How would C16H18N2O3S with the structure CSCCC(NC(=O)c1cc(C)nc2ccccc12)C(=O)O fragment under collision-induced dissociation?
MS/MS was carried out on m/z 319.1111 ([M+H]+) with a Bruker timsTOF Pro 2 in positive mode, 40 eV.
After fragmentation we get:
ABUNDANT [30-100%] at m/z 143.073 [C10H9N+] 225.103 [C14H13N2O+].
LESS ABUNDANT [5-30%] at m/z 142.066 [C10H8N+] 157.089 170.061 [C11H8NO+] 171.068 [C11H9NO+] 172.086 187.087 [C11H11N2O+] 197.108 [C13H13N2+] 211.087 [C13H11N2O+].
LOW ABUNDANCE [0-5%] at m/z 169.078 170.097 171.098 182.091 185.108 [C12H13N2+] 188.072 245.111 [C14H17N2S+] 273.106 [C15H17N2OS+] 275.122 [C15H19N2OS+].
